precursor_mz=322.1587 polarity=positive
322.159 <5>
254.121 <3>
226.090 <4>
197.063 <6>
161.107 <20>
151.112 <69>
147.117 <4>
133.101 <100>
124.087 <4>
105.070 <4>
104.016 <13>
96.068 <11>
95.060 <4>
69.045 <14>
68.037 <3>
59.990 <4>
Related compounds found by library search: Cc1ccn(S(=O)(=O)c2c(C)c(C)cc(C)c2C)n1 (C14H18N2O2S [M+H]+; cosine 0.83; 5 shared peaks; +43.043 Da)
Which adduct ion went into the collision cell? [M+H]+
Formula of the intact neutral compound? C16H23N3O2S
Fragment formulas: 133.101 C10H13+, 104.016 C3H6NOS+, 69.045 C3H5N2+
What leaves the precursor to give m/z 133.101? C6H11N3O2S
What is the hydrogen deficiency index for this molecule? 7
Which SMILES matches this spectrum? Cc1cc(C)c(C)c(S(=O)(=O)NCCCn2ccnc2)c1C
What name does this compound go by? N-(3-Imidazol-1-yl-propyl)-2,3,5,6-tetramethyl-benzenesulfonamide
Instrument: Orbitrap ID-X
Which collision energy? NCE 45
